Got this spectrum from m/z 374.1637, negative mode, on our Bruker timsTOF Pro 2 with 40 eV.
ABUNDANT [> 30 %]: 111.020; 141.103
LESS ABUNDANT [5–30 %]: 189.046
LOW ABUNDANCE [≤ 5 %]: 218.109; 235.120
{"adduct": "[M-H]-", "formula": "C18H22FN5O3", "groups": "amide; urea; benzene ring; piperidine; aryl fluoride", "smiles": "CC(NC(=O)N1CCCC(CC(N)=O)C1)c1nc(-c2cccc(F)c2)no1"}
